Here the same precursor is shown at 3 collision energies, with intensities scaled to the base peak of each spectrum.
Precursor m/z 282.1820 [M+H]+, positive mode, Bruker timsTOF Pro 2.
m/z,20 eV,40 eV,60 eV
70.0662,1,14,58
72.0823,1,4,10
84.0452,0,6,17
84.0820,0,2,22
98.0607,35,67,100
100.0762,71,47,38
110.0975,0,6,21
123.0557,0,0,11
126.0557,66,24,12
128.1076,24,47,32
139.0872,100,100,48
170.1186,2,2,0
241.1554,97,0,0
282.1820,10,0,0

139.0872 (C7H11N2O+) is most intense at low collision energy but is overtaken by 98.0607 (C5H8NO+) at high collision energy.
Composition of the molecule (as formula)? C14H23N3O3. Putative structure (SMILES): Cc1noc(C)c1N(C)CC(=O)N1CC(C)OC(C)C1. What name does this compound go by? 2-[(3,5-dimethyl-1,2-oxazol-4-yl)(methyl)amino]-1-(2,6-dimethylmorpholin-4-yl)ethan-1-one.
